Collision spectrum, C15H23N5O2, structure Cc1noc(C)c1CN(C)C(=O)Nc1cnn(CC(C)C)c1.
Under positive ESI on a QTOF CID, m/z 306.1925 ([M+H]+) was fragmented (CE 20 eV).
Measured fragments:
Abundant, over 30%:
166.099 [C8H12N3O+], 306.193 [C15H24N5O2+]
Less abundant, 5 to 30%:
110.036 [C4H4N3O+], 110.061 [C6H8NO+], 141.103 [C7H13N2O+]
Low abundance, up to 5%:
250.131 [C11H16N5O2+]
